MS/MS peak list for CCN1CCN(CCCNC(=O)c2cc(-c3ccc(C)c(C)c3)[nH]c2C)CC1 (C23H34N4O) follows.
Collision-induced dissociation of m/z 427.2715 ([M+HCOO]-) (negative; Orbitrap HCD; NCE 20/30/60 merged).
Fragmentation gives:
427.270;4%,
395.244;68%,
254.106;3%,
244.097;4%,
198.092;100%,
130.065;8%
